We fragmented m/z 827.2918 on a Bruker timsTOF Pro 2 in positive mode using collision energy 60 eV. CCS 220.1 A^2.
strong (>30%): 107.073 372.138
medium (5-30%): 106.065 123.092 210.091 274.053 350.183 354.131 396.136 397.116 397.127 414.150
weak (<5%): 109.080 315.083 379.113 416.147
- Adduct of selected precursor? [2M+H]+
- Which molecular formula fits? C21H23N3O4S
- What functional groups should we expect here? amide, lactam, aniline nitrogen, sulfonamide, benzene ring, pyrrolidine
- Suggested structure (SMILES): c1cc(C(=O)N2C3CCC2CC(=O)NC3)ccc1S(=O)(=O)Nc1ccc(C)cc1
